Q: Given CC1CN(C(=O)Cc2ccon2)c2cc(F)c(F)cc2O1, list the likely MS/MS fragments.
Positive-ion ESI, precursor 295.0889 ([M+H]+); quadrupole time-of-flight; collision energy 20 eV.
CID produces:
**Tall (>30%)** 82.029,110.024 [C5H4NO2+],186.073 [C9H10F2NO+]
**Medium (5-30%)** 295.090 [C14H13F2N2O3+]
